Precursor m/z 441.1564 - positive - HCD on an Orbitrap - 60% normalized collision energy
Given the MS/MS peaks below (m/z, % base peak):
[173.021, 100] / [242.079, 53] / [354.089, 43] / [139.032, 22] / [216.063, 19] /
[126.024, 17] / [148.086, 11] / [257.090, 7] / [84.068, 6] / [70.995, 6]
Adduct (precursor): [M+H]+. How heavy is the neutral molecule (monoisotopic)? 440.1494. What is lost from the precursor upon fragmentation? C4H9NO (morpholine) to 354.089. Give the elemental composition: C20H23F3N4O2S. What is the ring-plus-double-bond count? 10. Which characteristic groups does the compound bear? amide, tertiary amine, benzene ring, piperazine, morpholine, thiazole, trifluoromethyl. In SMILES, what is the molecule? O=C(c1cccc(C(F)(F)F)c1)N1CCN(c2nc(CN3CCOCC3)cs2)CC1. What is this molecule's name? 4-[(2-{4-[3-(TRIFLUOROMETHYL)BENZOYL]PIPERAZIN-1-YL}-1,3-THIAZOL-4-YL)METHYL]MORPHOLINE.
